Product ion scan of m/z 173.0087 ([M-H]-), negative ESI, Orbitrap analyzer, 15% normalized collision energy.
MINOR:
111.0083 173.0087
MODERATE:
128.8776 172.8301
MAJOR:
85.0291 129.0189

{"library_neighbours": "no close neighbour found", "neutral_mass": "174.0164", "formula": "C6H6O6", "fragments": "129.0189 C5H5O4-, 85.0291 C4H5O2-", "rdbe": "4", "np_class": "Fatty acids / Fatty Acids and Conjugates / Dicarboxylic acids", "smiles": "O=C(O)C=C(CC(=O)O)C(=O)O", "reported_from": "Oryza sativa, Homo sapiens, among others"}
